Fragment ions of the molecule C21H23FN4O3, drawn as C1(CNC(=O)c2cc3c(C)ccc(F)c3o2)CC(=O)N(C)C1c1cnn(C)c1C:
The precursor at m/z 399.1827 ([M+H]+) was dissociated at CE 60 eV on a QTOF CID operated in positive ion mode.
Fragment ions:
(82.066 18)  (91.055 8)  (94.065 5)  (106.065 10)  (107.061 11)  (108.081 6)
(109.077 12)  (110.060 100)  (118.066 27)  (120.082 14)  (121.045 6)  (130.066 8)
(132.069 13)  (133.077 17)  (135.092 49)  (147.092 74)  (149.107 14)  (163.086 7)
(175.087 30)  (177.035 16)
Ion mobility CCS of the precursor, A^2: 220.7
